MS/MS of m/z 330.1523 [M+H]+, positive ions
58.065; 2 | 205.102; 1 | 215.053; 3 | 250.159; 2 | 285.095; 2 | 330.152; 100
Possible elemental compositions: C19H23NO2S (+0.2 ppm), C12H23N7S2 (-1.9 ppm), C16H24FNO3S (-3.2 ppm), C14H23F4NOS (+4.2 ppm), C12H26ClFN3O2P (+4.6 ppm); 22 CHNOPSFCl formulas within 5 ppm. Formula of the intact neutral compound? C19H23NO2S. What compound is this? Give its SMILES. CN(C)CCCC1c2ccccc2-c2ccccc2CS1(=O)=O. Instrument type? Orbitrap ID-X. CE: 20% (normalized).
